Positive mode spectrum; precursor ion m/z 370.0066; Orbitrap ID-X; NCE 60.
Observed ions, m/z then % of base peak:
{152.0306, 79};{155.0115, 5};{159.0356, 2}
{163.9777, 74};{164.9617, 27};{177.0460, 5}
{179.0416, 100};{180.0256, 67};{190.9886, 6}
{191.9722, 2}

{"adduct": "[M+H]+", "neutral_mass": "368.9996", "candidate_formulas": "C9H12ClF4N3O2S2 (-0.6 ppm), C14H7Cl2F2N5O (-0.7 ppm), C14H9ClFN3O4S (+1.9 ppm); 73 CHNOPSFCl formulas within 5 ppm", "formula": "C14H7Cl2F2N5O", "precursor_ion": "C14H8Cl2F2N5O+", "fragments": "164.9617 C4H3Cl2N2O+", "groups": "aniline nitrogen, benzene ring, pyrimidine, aryl fluoride, aryl chloride", "smiles": "O=c1c(Cl)c(Cl)cnn1-c1cc(Nc2c(F)cccc2F)ncn1"}
